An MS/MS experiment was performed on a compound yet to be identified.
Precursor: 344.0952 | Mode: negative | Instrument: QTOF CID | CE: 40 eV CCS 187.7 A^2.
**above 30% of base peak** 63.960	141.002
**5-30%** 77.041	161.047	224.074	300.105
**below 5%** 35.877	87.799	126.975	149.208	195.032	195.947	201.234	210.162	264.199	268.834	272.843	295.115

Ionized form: [M-H]-
Suggest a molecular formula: C18H19NO4S
Top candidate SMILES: O=C(O)C1(c2ccccc2)CCN(S(=O)(=O)c2ccccc2)CC1
